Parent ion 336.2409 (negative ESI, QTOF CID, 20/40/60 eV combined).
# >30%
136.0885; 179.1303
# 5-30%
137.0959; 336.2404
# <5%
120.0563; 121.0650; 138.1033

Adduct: [M-H]-
Write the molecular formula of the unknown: C17H31N5O2
In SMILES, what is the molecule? CCC(CC)(CNC(=O)N1CCn2c(C(C)C)nnc2C1C)OC
